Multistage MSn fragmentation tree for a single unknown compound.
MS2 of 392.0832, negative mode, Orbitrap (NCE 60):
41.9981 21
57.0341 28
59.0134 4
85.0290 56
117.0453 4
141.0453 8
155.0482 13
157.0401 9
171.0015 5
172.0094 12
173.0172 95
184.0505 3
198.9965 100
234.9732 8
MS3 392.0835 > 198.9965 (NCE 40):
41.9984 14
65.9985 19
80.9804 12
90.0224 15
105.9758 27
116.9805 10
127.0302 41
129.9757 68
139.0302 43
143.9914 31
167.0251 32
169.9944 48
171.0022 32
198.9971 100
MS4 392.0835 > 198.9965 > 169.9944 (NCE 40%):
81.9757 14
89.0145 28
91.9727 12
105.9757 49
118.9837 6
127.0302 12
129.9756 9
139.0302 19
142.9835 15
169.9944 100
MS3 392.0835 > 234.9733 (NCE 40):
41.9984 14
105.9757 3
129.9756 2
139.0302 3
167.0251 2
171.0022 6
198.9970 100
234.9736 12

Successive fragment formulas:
C18H19ClN3O3S- -(C8H16ClNO2)-> C10H3N2OS- -(CHO)-> C9H2N2S-
C18H19ClN3O3S- -(C8H15NO2)-> C10H4ClN2OS-
ADDUCT	[M-H]-
FORMULA	C18H20ClN3O3S
SMILES	CC1CN(C(=O)Nc2cccnc2-c2ccc(Cl)s2)CC2(CCOC2)O1
